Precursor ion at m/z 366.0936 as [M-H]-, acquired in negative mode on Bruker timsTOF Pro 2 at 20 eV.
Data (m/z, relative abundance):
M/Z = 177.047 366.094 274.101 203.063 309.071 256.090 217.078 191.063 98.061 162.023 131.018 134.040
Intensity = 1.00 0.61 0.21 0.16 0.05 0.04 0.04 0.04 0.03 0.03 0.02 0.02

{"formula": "C16H18FN3O4S", "smiles": "CNC(=O)CC1CS(=O)(=O)CCN1C(=O)c1cc2c(F)cccc2[nH]1"}
